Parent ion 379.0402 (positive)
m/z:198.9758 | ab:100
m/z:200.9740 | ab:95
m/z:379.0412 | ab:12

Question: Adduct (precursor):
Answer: [M+H]+
Question: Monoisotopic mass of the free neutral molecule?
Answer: 378.0328
Question: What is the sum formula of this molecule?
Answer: C15H15BrN4O3
Question: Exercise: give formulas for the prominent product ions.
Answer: 198.9758 C8H8BrO+
Question: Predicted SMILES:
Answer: COc1ccc(Br)cc1Cn1cnc2c1c(=O)n(C)c(=O)n2C
Question: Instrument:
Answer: Bruker timsTOF Pro 2
Question: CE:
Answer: 20 eV
Question: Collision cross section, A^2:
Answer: 180.2
